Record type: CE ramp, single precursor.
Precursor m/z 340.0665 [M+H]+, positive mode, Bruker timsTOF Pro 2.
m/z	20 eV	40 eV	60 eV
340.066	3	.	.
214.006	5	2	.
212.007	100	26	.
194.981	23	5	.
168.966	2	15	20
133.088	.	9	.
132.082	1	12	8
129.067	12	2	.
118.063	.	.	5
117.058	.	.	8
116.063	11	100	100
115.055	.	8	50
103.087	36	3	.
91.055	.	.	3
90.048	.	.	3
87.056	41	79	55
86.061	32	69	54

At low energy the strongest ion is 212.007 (C9H11BrN+), but at high energy 116.063 (C9H8+) outgrows it.
Annotate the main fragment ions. 212.007 C9H11BrN+, 194.981 C9H8Br+, 168.966 C7H6Br+, 132.082 C9H10N+, 129.067 C5H9N2O2+, 116.063 C9H8+, 115.055 C9H7+, 103.087 C4H11N2O+. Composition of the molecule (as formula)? C14H18BrN3O2. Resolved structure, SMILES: CC(=O)NCCNC(=O)NC1CC1c1ccccc1Br. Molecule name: N-[2-({[(1R,2S)-2-(2-bromophenyl)cyclopropyl]carbamoyl}amino)ethyl]acetamide.
